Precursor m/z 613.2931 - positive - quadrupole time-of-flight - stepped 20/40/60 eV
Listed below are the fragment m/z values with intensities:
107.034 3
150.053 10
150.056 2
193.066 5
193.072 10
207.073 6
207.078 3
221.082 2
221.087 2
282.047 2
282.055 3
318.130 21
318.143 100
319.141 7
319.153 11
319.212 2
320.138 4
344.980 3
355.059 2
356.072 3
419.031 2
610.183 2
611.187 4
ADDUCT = [2M+Na]+
NEUTRAL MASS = 295.1532
PRECURSOR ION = C28H42N6NaO8+
FRAGMENTS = 318.143 C14H21N3NaO4+, 150.053 C6H9NNaO2+
FORMULA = C14H21N3O4
RDBE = 6
GROUPS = carboxylic acid, amide, pyrrolidine, pyrazole
SMILES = C(=O)(COc1c(C)nn(C)c1C)N1CCCC1CC(=O)O
